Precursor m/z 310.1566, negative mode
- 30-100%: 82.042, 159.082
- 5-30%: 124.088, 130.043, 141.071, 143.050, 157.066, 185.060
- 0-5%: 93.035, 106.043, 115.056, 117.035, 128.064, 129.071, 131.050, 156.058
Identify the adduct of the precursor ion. [M-H]-. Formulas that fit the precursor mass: C11H21N9S (-0.6 ppm), C18H21N3O2 (+1.6 ppm), C8H19F2N9O2 (+2.9 ppm), C15H25ClF3N (+3.6 ppm), C13H22ClN7 (+4.4 ppm); 25 CHNOPSFCl formulas within 10 ppm. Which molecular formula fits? C18H21N3O2. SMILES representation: CCCn1nccc1NC(=O)C1CC12CCOc1ccccc12. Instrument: Bruker timsTOF Pro 2. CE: 40 eV. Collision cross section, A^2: 177.4.
